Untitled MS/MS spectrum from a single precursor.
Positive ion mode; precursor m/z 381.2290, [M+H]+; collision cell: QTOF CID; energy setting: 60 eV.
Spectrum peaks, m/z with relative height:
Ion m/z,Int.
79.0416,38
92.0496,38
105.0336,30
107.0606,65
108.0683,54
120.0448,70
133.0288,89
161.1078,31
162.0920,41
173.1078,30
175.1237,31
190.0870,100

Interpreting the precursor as [M+H]+ gives M = 381.2290 - 1.0073, i.e. 380.2217 Da.
Candidate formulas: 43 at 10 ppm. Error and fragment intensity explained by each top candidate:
C22H28N4O2 +1.3 ppm, 100%
C19H29FN4O3 -1.7 ppm, 100%
C17H29ClN8 +3.6 ppm, 100%
The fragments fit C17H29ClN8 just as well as C22H28N4O2, but the true formula is C22H28N4O2 (+1.3 ppm, RDBE 11).
How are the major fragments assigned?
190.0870 C11H12NO2+, loss of C11H17N3
162.0920 C10H12NO+, loss of C12H17N3O
133.0288 C8H5O2+, loss of C14H24N4
120.0448 C7H6NO+, loss of C15H23N3O
108.0683 C6H8N2+, loss of C16H21N2O2
107.0606 C6H7N2+, loss of C16H22N2O2
92.0496 C6H6N+, loss of C16H23N3O2
Verdict: CCCNC(=O)c1cccc(C(=O)NCC2CCN(c3ccncc3)CC2)c1 (formula C22H28N4O2).
